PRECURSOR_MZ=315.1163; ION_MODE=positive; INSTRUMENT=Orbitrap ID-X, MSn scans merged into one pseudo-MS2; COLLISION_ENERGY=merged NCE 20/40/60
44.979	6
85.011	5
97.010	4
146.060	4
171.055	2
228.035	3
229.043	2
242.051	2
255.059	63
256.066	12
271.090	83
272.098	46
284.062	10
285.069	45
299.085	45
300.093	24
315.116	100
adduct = [M+H]+
formula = C17H18N2O2S
fragments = 300.093 C16H16N2O2S+; 299.085 C16H15N2O2S+; 285.069 C15H13N2O2S+; 284.062 C15H12N2O2S+; 272.098 C15H16N2OS+; 271.090 C15H15N2OS+; 256.066 C14H12N2OS+; 255.059 C14H11N2OS+
neutral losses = CH3 (a methyl radical) to 300.093
smiles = c1sc(C(=O)NCC(O)c2cn(C)c3ccccc23)cc1C
